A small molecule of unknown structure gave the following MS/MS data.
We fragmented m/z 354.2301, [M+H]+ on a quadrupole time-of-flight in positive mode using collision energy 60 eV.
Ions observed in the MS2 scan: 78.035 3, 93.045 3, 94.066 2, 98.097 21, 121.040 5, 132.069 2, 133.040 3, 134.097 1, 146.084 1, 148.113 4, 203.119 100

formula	C20H27N5O
smiles	O=C(c1ccc(N2CCCCCC2)nc1)N1CCCC(c2ccn[nH]2)C1
